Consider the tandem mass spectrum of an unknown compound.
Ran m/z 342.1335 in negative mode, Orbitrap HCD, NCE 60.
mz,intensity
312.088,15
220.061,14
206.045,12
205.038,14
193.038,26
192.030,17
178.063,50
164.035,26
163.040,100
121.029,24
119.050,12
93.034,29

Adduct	[M-H]-
Formula	C19H21NO5
Class	Phenylpropanoids and polyketides / Cinnamic acids and derivatives
Smiles	COc1cc(C=CC(=O)NCCc2ccc(O)cc2)cc(OC)c1O
Name	N-Trans-Sinapoyltyramine
